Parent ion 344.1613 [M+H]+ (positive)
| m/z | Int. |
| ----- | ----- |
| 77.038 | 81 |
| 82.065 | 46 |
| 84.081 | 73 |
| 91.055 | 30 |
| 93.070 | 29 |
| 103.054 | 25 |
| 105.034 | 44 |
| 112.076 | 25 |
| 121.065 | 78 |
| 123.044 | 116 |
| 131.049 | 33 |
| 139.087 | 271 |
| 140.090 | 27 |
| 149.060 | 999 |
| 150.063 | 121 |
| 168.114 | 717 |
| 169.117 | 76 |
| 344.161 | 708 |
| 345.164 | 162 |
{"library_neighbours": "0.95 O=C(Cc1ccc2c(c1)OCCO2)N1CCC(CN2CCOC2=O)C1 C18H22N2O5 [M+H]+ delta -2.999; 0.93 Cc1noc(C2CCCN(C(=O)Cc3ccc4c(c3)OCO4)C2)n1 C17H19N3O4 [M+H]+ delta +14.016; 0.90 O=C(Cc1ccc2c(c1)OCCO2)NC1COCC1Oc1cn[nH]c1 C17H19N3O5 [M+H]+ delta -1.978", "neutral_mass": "343.1532", "candidate_formulas": "C11H21N9O2S (+0.4 ppm), C18H21N3O4 (+2.4 ppm), C13H21F4N3O3 (+6.2 ppm), C14H27ClFNO5 (-6.3 ppm); 50 CHNOPSFCl formulas within 10 ppm", "formula": "C18H21N3O4", "fragments": "168.114 C8H14N3O+, 149.060 C9H9O2+, 139.087 C7H11N2O+", "smiles": "Cc1noc(C2CCCN(C(=O)Cc3ccc4c(c3)OCCO4)C2)n1", "instrument": "Bruker timsTOF Pro 2", "collision_energy": "20/40/60 eV combined", "ccs": "174.1"}
